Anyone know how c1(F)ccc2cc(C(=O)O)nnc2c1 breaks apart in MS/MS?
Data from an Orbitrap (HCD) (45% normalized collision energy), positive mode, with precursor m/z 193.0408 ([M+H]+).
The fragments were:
m/z 75.023:23;77.002:37;89.038:34;99.023:69;109.045:205;114.035:106;119.029:184;137.040:126;147.024:149;147.035:1000;148.031:56;165.046:154;193.041:60
